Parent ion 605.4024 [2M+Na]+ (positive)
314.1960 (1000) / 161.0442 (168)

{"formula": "C15H25N5O", "fragments": "314.1960 C15H25N5NaO+; 161.0442 C5H6N4NaO+", "rdbe": "6", "smiles": "Cc1c(NC(=O)N(CC2CCCCC2)C2CC2)nnn1C", "instrument": "Bruker timsTOF Pro 2", "collision_energy": "40 eV", "ccs": "251.2"}
